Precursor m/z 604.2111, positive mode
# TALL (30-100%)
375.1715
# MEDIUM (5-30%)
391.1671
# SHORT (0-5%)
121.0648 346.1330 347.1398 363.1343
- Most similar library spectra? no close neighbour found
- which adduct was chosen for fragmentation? [M+H]+
- Which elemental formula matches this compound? C32H33N3O7S
- Report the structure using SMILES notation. CCOc1c2c(c(OCC)c3ncccc13)CN(c1ccc(CS(=O)(=O)NC(=O)Cc3ccccc3OC)cc1C)C2=O
- Which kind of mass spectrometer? Orbitrap ID-X
- Collision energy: NCE 30
